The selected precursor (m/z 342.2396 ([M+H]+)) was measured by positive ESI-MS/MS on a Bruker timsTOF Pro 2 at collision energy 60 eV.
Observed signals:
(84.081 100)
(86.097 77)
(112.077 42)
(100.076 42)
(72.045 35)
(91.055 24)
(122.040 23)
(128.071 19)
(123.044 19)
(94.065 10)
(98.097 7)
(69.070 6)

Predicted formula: C17H31N3O4. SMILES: CCN(CC)C(=O)N1CCCC(C(=O)NC(C(=O)O)C(C)(C)C)C1. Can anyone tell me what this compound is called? (2S)-2-{[1-(diethylcarbamoyl)piperidin-3-yl]formamido}-3,3-dimethylbutanoic acid.
